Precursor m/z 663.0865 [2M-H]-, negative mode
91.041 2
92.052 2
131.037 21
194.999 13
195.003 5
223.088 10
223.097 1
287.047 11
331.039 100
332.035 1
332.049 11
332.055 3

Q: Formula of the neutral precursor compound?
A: C15H12N2O5S
Q: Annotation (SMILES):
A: N(c1cccc(C(=O)O)c1)S(=O)(=O)c1ccc2c(c1)CC(=O)N2
Q: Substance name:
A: 3-(2-oxo-2,3-dihydro-1H-indole-5-sulfonamido)benzoic acid
Q: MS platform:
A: Bruker timsTOF Pro 2
Q: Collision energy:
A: 60 eV
Q: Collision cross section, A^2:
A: 225.5
